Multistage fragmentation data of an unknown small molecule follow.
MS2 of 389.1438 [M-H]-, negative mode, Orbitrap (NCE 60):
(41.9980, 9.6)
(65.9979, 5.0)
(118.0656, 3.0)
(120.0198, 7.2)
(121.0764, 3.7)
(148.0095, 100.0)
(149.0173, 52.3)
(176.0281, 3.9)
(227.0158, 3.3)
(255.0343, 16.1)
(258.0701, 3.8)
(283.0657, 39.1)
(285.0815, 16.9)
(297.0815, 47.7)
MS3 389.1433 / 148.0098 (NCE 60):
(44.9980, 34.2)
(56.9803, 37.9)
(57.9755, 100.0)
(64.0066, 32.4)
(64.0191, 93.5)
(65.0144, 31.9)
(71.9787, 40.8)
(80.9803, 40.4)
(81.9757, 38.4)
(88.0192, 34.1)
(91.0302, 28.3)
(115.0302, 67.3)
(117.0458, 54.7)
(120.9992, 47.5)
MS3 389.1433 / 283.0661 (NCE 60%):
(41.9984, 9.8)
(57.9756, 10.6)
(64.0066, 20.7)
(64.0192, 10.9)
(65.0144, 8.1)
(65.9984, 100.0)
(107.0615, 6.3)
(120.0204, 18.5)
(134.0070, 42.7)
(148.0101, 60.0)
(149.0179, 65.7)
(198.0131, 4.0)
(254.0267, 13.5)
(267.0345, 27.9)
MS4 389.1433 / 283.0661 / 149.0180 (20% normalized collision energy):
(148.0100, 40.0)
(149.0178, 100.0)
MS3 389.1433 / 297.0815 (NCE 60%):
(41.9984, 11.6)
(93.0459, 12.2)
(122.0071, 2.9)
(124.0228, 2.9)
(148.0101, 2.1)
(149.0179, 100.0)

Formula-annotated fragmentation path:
C22H21N4OS-, minus C8H10 gives C14H11N4OS-
C22H21N4OS-, minus C7H8 gives C15H13N4OS-
Formula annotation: C22H22N4OS
Translate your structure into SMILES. CCCc1[nH]n(-c2nc3ccccc3s2)c(=O)c1C=NCCc1ccccc1
Which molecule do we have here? 2-(1,3-benzothiazol-2-yl)-4-{[(2-phenylethyl)imino]methyl}-5-propyl-1,2-dihydro-3H-pyrazol-3-one
